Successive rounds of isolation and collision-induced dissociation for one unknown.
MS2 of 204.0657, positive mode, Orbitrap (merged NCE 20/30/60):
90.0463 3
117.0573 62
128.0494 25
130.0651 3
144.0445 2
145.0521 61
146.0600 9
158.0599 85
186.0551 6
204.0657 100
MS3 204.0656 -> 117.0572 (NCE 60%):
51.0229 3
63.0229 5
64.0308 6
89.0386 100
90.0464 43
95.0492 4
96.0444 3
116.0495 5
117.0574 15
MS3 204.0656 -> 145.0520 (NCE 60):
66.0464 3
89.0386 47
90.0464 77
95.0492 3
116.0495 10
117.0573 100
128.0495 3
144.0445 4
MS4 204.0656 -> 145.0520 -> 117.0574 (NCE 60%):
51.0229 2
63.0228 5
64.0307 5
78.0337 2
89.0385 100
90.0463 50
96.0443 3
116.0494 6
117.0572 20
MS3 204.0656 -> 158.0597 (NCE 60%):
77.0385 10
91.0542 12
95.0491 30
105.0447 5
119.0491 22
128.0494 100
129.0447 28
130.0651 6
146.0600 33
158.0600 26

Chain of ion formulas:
C11H10NO3+ -(C3H3O3)-> C8H7N+
C11H10NO3+ -(C2H3O2)-> C9H7NO+ -(CO)-> C8H7N+
C11H10NO3+ -(CH2O2)-> C10H8NO+
Question: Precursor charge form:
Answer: [M+H]+
Question: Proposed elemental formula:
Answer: C11H9NO3
Question: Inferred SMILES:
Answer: O=C(O)COc1cccc2cccnc12
